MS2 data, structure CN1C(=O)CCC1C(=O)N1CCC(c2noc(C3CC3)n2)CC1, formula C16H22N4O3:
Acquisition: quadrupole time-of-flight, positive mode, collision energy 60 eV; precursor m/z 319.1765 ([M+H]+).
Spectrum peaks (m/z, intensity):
98.0606 [100][C5H8NO+] 70.0661 [14][C4H8N+] 126.1030 [6][C6H12N3+]
